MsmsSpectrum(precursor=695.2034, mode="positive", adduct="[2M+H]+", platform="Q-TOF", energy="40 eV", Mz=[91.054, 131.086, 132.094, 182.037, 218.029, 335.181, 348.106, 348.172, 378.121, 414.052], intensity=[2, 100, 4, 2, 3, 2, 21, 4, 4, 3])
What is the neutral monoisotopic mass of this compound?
347.0991
Candidate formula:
C18H18FNO3S
Formula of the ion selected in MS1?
C36H37F2N2O6S2+
Main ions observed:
348.106 C18H19FNO3S+
Give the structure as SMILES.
O=C(CS(=O)(=O)c1ccccc1F)NC(c1ccccc1)C1CC1
Record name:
N-[cyclopropyl(phenyl)methyl]-2-(2-fluorobenzenesulfonyl)acetamide
